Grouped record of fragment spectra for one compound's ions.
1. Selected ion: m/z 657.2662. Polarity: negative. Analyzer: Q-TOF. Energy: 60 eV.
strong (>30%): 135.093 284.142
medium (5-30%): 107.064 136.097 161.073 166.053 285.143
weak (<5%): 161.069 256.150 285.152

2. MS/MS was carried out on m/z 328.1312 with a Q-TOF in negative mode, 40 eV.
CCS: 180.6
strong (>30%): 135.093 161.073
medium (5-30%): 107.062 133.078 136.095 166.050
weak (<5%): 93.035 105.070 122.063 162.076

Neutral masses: 329.1367 from 657.2662 as [2M-H]-, 329.1385 from 328.1312 as [M-H]-.
- Proposed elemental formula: C17H19N3O4
- What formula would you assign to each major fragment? from the [2M-H]- precursor, 284.142 C16H18N3O2-; 161.073 C9H9N2O-; 135.093 C8H11N2-
- Which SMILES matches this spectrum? O=C(O)C1c2ccoc2CCN1C(=O)Cc1n[nH]c2c1CCCC2
